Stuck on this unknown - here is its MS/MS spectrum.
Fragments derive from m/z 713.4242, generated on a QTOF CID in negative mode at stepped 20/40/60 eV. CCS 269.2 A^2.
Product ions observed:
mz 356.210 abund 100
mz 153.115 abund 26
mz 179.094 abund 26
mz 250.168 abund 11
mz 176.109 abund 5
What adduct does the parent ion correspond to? [2M-H]-. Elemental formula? C19H27N5O2. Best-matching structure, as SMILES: CC1(C)CN(C(=O)NCc2n[nH]c(C(C)(C)C)n2)Cc2ccccc2O1.
